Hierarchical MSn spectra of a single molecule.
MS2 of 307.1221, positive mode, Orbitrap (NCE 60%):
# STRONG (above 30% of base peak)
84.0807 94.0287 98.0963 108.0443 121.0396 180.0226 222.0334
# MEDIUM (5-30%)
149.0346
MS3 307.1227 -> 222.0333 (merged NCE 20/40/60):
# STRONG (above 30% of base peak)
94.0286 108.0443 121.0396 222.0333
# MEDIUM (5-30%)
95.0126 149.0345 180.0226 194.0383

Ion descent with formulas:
C14H19N4O2S+ -(C5H11N)-> C9H8N3O2S+
The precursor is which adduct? [M+H]+. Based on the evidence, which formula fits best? C14H18N4O2S. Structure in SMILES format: Cn1c(SCC(=O)N2CCCCC2)nnc1-c1ccco1.
